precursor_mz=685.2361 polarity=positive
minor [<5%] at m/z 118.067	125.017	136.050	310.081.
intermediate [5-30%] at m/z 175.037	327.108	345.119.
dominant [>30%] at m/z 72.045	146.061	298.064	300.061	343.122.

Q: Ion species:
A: [2M+H]+
Q: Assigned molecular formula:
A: C19H19ClN2O2
Q: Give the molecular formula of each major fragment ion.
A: 146.061 C9H8NO+; 72.045 C3H6NO+
Q: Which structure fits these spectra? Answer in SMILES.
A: CN(C)C(=O)c1ccc2c(c1)CCN2C(=O)Cc1ccccc1Cl
Q: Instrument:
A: Bruker timsTOF Pro 2
Q: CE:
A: 60 eV
Q: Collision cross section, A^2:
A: 255.5
